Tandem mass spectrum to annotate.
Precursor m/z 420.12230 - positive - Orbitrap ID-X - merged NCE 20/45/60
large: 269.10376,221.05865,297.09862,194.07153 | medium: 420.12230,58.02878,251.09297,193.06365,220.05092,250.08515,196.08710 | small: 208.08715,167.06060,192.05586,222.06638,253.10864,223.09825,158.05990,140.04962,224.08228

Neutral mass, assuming [M+H]+: 420.12230 - 1.0073 = 419.1150 Da.
Candidates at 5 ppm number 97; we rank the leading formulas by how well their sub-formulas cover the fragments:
C19H21N3O6S -0.2 ppm, 100%
C22H18ClN5O2 +0.3 ppm, 100%
C21H18N5O3P +0.7 ppm, 100%
No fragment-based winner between C22H18ClN5O2 and C19H21N3O6S; C22H18ClN5O2 is assigned (+0.3 ppm, RDBE 16).
Fragments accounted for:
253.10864 C14H13N4O+, loss of C8H6ClNO
251.09297 C14H11N4O+, loss of C8H8ClNO
222.06638 C13H8N3O+, loss of C9H11ClN2O
220.05092 C13H6N3O+, loss of C9H13ClN2O
208.08715 C13H10N3+, loss of C9H9ClN2O2
196.08710 C12H10N3+, loss of C10H9ClN2O2
194.07153 C12H8N3+, loss of C10H11ClN2O2
192.05586 C12H6N3+, loss of C10H13ClN2O2
58.02878 C2H4NO+, loss of C20H15ClN4O
Observed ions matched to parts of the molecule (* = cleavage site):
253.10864 *c1cn2c(-c3ccc(C(=O)NC)cc3)cnc2cn1
251.09297 *c1cn2c(-c3ccc(C(=O)NC)cc3)cnc2cn1
196.08710 *c1ccc(-c2cnc3cnc(*)cn23)cc1
194.07153 *c1ccc(-c2cnc3cnc(*)cn23)cc1
Everything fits CNC(=O)c1ccc(-c2cnc3cnc(C(=O)N(C)c4ccc(Cl)cc4)cn23)cc1, a C22H18ClN5O2 molecule.
